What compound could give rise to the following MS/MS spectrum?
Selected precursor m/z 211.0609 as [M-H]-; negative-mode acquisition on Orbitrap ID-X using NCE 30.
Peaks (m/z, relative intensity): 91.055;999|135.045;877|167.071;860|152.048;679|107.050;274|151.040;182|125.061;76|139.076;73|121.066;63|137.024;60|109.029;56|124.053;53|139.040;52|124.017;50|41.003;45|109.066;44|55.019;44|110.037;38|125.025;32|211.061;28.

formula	C10H12O5
class	Organoheterocyclic compounds > Pyrans > Pyranones and derivatives
smiles	COc1cc(C(C)CC(=O)O)oc(=O)c1
